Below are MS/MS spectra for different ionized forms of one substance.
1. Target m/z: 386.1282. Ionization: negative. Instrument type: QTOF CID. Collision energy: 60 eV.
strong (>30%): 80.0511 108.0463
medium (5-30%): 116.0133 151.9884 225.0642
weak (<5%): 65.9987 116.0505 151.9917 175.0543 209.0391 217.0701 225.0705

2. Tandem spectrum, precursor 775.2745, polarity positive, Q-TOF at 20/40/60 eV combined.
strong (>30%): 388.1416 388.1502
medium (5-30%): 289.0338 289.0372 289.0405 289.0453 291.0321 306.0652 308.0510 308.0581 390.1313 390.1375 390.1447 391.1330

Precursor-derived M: 387.1355 from 386.1282 as [M-H]-; 387.1336 from 775.2745 as [2M+H]+.
FORMULA: C20H22ClN3O3
FRAGMENTS: from the [2M+H]+ precursor, 388.1416 C20H23ClN3O3+, 289.0372 C14H10ClN2O3+
SMILES: Cn1ccc(C(=O)Nc2ccc(Cl)c(C(=O)NC3CCCCC3)c2)cc1=O
NAME: N-[4-chloro-3-(cyclohexylcarbamoyl)phenyl]-1-methyl-2-oxo-1,2-dihydropyridine-4-carboxamide
